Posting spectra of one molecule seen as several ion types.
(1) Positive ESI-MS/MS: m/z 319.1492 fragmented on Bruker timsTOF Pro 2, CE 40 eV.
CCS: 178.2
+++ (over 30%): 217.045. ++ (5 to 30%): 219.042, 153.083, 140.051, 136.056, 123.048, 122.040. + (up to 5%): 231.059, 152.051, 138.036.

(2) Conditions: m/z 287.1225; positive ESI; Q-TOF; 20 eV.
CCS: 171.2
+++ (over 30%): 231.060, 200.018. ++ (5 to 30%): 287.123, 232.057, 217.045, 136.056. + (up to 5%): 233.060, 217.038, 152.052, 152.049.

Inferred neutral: 318.1419 from 319.1492 as [M+H]+; 318.1414 from 287.1225 as [M+H-CH3OH]+
Formula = C14H23FN2O3S
Fragments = from the [M+H-CH3OH]+ precursor, 231.060 C9H12FN2O2S+, 217.045 C8H10FN2O2S+, 200.018 C8H7FNO2S+, 136.056 C8H7FN+
Smiles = CNS(=O)(=O)c1ccc(NCC(OC)C(C)(C)C)c(F)c1
